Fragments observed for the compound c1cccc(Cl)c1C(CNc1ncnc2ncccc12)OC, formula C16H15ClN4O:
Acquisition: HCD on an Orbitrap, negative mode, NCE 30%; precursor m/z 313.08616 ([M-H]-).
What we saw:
145.05121 116 C7H5N4-
155.02646 24 C8H8ClO-
158.05898 999 C8H6N4-
169.05055 23 C9H5N4-
281.05894 285 C15H10ClN4-
313.08535 356 C16H14ClN4O-
